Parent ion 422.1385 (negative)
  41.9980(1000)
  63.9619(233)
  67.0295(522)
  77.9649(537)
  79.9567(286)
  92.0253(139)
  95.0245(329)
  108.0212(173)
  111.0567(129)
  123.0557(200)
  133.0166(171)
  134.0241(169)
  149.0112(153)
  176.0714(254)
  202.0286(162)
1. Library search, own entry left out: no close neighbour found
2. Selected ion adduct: [M-H]-
3. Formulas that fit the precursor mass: C12H19F6N7O3 (+1.0 ppm), C19H25N3O6S (-1.5 ppm), C17H22ClF4N5O (+2.1 ppm), C14H28F3N3O4S2 (-3.7 ppm), C12H30N3O9PS (+4.1 ppm); 87 CHNOPSFCl formulas within 5 ppm
4. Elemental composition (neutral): C19H25N3O6S
5. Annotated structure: CCCOc1ccc(C(=O)NS(=O)(=O)c2cnn3c2OCCC3)c(OCCC)c1
6. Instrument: Orbitrap ID-X
7. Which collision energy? 60% (normalized)
